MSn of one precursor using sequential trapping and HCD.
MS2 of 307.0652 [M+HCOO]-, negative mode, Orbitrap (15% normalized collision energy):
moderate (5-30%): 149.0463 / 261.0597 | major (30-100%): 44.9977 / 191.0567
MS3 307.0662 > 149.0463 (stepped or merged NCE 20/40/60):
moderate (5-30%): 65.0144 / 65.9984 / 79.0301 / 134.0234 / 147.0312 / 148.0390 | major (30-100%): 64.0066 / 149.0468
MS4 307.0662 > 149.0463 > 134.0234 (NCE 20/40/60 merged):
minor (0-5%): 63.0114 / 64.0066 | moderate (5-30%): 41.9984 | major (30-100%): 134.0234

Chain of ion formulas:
C10H10F3N4O4- -(C4H5F3O3)-> C6H5N4O- -(CH3)-> C5H2N4O-
1. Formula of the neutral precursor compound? C9H9F3N4O2
2. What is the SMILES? Cn1ncc2c(=O)n(CC(O)C(F)(F)F)cnc21
